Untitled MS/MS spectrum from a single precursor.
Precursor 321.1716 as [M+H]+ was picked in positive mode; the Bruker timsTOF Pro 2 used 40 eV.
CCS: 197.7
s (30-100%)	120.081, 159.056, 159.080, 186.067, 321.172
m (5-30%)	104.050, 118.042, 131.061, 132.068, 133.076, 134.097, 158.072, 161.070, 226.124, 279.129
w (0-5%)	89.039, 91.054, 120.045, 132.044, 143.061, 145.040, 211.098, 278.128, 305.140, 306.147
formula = C19H20N4O
smiles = CC(C)c1ccc(NC(=O)c2ccc(-n3cncn3)c(C)c2)cc1
